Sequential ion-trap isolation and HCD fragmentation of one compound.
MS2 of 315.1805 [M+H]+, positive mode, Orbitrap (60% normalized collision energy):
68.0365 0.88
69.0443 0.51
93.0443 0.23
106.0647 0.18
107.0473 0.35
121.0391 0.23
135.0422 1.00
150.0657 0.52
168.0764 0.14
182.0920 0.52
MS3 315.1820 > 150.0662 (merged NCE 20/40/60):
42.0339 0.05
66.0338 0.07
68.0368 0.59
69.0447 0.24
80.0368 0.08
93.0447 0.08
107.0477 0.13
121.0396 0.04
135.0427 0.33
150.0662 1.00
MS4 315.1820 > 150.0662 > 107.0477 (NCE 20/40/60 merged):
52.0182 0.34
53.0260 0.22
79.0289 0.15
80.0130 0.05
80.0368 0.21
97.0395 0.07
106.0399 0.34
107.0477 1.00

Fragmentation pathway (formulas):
C17H23N4O2+ -(C10H15NO)-> C7H8N3O+ -(C2H3O)-> C5H5N3+
FORMULA: C17H22N4O2
SMILES: COCc1nc(OC)cc(N2CC(C)(C)C2c2cccnc2)n1
